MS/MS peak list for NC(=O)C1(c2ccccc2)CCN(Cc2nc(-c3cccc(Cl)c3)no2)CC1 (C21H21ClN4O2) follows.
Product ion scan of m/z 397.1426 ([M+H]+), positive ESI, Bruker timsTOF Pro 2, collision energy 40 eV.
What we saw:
143.086 [2] C11H11+, 160.113 [18] C11H14N+, 165.022 [13] C8H6ClN2+, 172.113 [25] C12H14N+, 187.074 [3], 188.107 [4] C12H14NO+, 200.107 [2] C13H14NO+, 217.134 [100] C13H17N2O+, 222.043 [3] C10H9ClN3O+
Ion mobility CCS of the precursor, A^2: 199.4
